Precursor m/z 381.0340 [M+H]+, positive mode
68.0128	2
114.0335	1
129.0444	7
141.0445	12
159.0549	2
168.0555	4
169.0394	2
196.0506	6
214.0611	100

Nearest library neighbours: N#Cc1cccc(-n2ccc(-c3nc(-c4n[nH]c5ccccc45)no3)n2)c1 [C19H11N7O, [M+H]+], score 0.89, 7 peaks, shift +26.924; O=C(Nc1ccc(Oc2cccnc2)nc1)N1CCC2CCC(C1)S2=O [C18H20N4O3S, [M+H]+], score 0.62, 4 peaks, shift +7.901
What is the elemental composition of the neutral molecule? C18H13BrN4O
Which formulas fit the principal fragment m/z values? 196.0506 C11H6N3O+, 168.0555 C10H6N3+, 141.0445 C9H5N2+
SMILES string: n1(-c2ccc(C#N)cc2)cnc(C(=O)Nc2ccc(Br)c(C)c2)c1
Which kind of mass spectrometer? Orbitrap ID-X
CE: 60% (normalized)
